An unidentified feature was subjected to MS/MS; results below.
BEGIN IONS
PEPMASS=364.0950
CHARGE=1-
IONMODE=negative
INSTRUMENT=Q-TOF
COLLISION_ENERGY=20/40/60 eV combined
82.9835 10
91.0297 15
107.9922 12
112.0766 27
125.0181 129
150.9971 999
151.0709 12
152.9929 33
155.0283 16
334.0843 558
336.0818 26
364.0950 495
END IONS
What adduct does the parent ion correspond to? [M-H]-. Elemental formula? C14H18F3N3O3S. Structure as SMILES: CC1(C)CN(C(=O)Nc2nc3c(s2)COCC3)CC(C(F)(F)F)O1. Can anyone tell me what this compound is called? 2,2-dimethyl-N-{4H,6H,7H-pyrano[4,3-d][1,3]thiazol-2-yl}-6-(trifluoromethyl)morpholine-4-carboxamide.
